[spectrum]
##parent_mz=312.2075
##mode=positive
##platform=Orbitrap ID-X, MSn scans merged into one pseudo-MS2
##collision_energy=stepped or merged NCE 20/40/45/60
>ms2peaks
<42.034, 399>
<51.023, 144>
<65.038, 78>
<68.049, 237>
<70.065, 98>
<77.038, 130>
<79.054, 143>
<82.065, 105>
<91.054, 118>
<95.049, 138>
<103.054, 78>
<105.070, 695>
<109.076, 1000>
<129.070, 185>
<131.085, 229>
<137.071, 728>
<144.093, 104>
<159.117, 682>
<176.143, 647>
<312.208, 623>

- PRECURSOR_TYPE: [M+H]+
- Candidate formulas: C19H25N3O (+1.5 ppm), C11H29N5O3S (+3.6 ppm), C18H30ClNO (-4.4 ppm); 8 CHNOPSFCl formulas within 5 ppm
- Assigned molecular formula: C19H25N3O
- Fragment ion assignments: 176.143 C12H18N+, 159.117 C12H15+, 137.071 C7H9N2O+, 131.085 C10H11+, 109.076 C6H9N2+, 105.070 C8H9+, 68.049 C4H6N+, 42.034 C2H4N+
- Best-matching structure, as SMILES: c1(CC(=O)N2CCCC2Cc2ccccc2C)c(C)n[nH]c1C
- Chemical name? 2-(3,5-dimethyl-1H-pyrazol-4-yl)-1-{2-[(2-methylphenyl)methyl]pyrrolidin-1-yl}ethan-1-one
